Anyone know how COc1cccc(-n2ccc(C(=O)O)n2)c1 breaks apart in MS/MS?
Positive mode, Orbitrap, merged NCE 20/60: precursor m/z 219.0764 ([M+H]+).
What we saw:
abundant: 219.076 [C11H11N2O3+]
less abundant: 103.042 129.045 [C8H5N2+] 130.053 [C8H6N2+] 142.053 [C9H6N2+] 158.047 [C9H6N2O+]
low abundance: 79.042 95.049 [C6H7O+] 114.034 176.058 [C9H8N2O2+] 201.066 [C11H9N2O2+] 204.053 [C10H8N2O3+]
